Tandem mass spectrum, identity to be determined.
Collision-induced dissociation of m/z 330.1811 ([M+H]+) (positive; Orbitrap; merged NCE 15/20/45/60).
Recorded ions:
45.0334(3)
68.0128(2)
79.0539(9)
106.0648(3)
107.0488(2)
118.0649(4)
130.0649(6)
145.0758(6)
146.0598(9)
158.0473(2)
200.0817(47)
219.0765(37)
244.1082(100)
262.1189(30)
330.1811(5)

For [M+H]+ the neutral molecule weighs 330.1811 - 1.0073 = 329.1738.
17 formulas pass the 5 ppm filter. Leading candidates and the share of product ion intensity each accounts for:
C18H23N3O3 -0.4 ppm, 89%
C9H25FN7O3P -0.7 ppm, 83%
C10H25ClFN7O2 -1.2 ppm, 83%
C11H23N9OS -2.4 ppm, 81%
Scoring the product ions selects C18H23N3O3 (mass error -0.4 ppm, RDBE 9).
Reading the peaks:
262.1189 C13H16N3O3+, loss of C5H8
244.1082 C13H14N3O2+, loss of C5H10O
219.0765 C11H11N2O3+, loss of C7H13N
200.0817 C11H10N3O+, loss of C7H14O2
145.0758 C9H9N2+, loss of C9H15NO3
106.0648 C7H8N+, loss of C11H16N2O3
79.0539 C6H7+, loss of C12H17N3O3
Fragment-to-structure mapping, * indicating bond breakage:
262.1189 *OCCN(*)C(=O)c1cc(=O)n(-c2ccc(C)cc2)[nH]1
244.1082 *CCN(*)C(=O)c1cc(=O)n(-c2ccc(C)cc2)[nH]1
79.0539 *c1ccc(*)cc1
Result: 5-(3-ethyl-3-methylmorpholine-4-carbonyl)-2-(4-methylphenyl)-2,3-dihydro-1H-pyrazol-3-one | C18H23N3O3 | CCC1(C)COCCN1C(=O)c1cc(=O)n(-c2ccc(C)cc2)[nH]1
Some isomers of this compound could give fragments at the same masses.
